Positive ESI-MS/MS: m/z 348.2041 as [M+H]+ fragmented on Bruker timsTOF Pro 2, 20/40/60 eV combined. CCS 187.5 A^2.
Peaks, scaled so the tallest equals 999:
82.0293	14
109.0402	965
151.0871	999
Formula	C17H25N5O3
Smiles	O=C(c1cnn(C(C)C)c1C)N1CCOCC1c1nnc(C(C)C)o1
Name	4-[5-methyl-1-(propan-2-yl)-1H-pyrazole-4-carbonyl]-3-[5-(propan-2-yl)-1,3,4-oxadiazol-2-yl]morpholine
